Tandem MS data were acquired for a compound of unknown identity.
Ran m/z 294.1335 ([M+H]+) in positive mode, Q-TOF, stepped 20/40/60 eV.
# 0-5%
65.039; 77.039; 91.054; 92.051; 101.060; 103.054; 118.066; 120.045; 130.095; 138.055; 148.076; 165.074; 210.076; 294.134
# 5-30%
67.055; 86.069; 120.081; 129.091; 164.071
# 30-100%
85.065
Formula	C15H19NO5
Rdbe	7
Smiles	CC(OCC1CCCO1)C(=O)Nc1ccc(C(=O)O)cc1
